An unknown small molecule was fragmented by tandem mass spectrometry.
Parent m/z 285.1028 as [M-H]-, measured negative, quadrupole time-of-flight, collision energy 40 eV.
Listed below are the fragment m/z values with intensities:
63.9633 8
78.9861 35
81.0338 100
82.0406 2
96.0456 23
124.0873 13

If [M-H]- is correct, the neutral compound is 285.1028 + 1.0073 = 286.1101 Da.
Tolerance 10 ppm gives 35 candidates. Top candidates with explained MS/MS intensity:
C11H18N4O3S +0.4 ppm, 100%
C8H19FN4O4S -3.6 ppm, 100%
C9H23N2O4PS -5.4 ppm, 93%
C7H17F2N6O2P -6.3 ppm, 95%
Tied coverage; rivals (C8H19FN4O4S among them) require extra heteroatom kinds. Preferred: C11H18N4O3S, +0.4 ppm, RDBE 5.
The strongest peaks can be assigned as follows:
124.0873 C6H10N3-, loss of C5H7NO3S
96.0456 C5H6NO-, loss of C6H11N3O2S
81.0338 C5H5O-, loss of C6H12N4O2S
78.9861 CH3O2S-, loss of C10H14N4O
63.9633 O2S-, loss of C11H17N4O
Fragment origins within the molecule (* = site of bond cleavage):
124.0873 *Nc1ccn(C(C)C)n1
Our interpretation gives 1-(1,1-dioxo-1lambda6-thiolan-3-yl)-3-[1-(propan-2-yl)-1H-pyrazol-3-yl]urea (C11H18N4O3S): CC(C)n1ccc(NC(=O)NC2CCS(=O)(=O)C2)n1
This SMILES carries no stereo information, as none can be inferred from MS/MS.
